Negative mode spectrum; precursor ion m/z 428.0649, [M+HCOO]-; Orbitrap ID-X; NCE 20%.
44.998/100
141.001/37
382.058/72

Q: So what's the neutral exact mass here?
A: 383.0661
Q: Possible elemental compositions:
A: C11H15ClF5N3O4 (-1.1 ppm), C17H18FNO4S2 (+1.5 ppm), C20H15ClFN3S (+2.0 ppm), C13H14F4N3O4P (+2.3 ppm), C9H23ClN3O7PS (-4.1 ppm); 83 CHNOPSFCl formulas within 5 ppm
Q: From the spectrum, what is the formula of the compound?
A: C17H18FNO4S2
Q: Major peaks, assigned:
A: 382.058 C17H17FNO4S2-
Q: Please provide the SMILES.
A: O=S(=O)(c1ccccc1)C1CCN(S(=O)(=O)Cc2cccc(F)c2)C1
